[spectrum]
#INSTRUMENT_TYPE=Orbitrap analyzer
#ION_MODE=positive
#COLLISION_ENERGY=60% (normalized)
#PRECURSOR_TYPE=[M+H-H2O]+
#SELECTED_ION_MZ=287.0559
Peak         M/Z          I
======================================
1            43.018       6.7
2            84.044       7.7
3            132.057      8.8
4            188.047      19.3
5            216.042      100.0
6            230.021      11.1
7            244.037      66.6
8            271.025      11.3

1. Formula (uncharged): C15H12O7
2. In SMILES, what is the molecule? COc1cc2oc3c(c(=O)c2c(C(=O)O)c1O)COC(C)=C3
3. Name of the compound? 8-hydroxy-7-methoxy-3-methyl-10-oxo-1H-pyrano[4,3-b]chromene-9-carboxylic acid
